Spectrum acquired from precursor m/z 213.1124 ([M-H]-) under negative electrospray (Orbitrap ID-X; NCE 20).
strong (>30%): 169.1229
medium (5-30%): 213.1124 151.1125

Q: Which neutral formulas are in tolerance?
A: C12H19FS (+2.5 ppm), C11H18O4 (-3.9 ppm)
Q: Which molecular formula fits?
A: C11H18O4
Q: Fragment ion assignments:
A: 169.1229 C10H17O2-, 151.1125 C10H15O-
Q: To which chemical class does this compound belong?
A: Lipids and lipid-like molecules > Fatty Acyls > Fatty acids and conjugates
Q: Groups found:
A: carboxylic acid, long alkyl chain
Q: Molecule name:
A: (E)-2-Undecenedioic acid
Q: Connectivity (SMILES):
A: O=C(O)C=CCCCCCCCC(=O)O
